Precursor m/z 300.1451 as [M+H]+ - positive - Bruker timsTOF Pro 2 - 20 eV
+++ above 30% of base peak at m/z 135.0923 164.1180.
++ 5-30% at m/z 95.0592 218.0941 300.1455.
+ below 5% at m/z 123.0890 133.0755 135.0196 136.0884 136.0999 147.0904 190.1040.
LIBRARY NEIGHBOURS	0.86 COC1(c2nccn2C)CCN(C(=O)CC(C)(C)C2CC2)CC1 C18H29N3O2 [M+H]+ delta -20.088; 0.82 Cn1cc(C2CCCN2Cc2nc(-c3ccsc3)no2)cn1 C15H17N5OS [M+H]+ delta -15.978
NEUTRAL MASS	299.1382
FORMULA	C15H17N5O2
FRAGMENTS	218.0941 C11H12N3O2+; 164.1180 C9H14N3+; 135.0923 C8H11N2+; 95.0592 C5H7N2+
SMILES	n1cc(C2CCCN2Cc2nc(-c3ccoc3)no2)cn1C
